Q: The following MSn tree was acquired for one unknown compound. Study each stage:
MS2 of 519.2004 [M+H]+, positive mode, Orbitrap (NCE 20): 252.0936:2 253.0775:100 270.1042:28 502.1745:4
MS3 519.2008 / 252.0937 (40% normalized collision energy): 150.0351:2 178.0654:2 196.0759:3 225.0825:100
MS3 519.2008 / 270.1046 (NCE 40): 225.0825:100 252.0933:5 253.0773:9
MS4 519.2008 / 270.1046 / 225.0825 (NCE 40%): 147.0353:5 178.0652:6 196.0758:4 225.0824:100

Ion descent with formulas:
C26H27F4N4O3+, minus C11H16F3NO3 gives C15H11FN3+
Formula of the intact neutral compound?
C26H26F4N4O3
Elucidated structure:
N(C(=O)C(CCC(F)(F)F)C(CC1CC1)C(N)=O)C1N=C(c2ccccc2)c2cccc(F)c2NC1=O
